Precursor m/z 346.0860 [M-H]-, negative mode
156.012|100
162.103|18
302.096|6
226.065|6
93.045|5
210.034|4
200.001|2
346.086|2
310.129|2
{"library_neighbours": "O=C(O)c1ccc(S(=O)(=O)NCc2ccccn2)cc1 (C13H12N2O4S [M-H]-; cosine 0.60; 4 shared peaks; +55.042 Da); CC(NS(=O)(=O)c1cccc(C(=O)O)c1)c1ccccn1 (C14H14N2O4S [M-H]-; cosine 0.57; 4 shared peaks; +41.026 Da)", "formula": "C16H17N3O4S", "fragments": "302.096 C15H16N3O2S-; 226.065 C9H12N3O2S-; 162.103 C9H12N3-; 156.012 C6H6NO2S-; 93.045 C5H5N2-", "smiles": "Cc1ncc2c(n1)CCC(NS(=O)(=O)c1cccc(C(=O)O)c1)C2", "instrument": "Orbitrap ID-X", "collision_energy": "30% (normalized)"}
